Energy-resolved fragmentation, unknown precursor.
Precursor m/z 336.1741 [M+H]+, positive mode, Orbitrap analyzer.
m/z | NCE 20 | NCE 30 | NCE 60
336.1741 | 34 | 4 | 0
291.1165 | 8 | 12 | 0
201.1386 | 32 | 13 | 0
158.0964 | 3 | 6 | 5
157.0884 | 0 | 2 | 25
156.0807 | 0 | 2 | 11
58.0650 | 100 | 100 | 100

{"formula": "C17H25N3O2S", "smiles": "CN(C)CCc1c[nH]c2ccc(CS(=O)(=O)N3CCCC3)cc12", "name": "Almotriptan"}
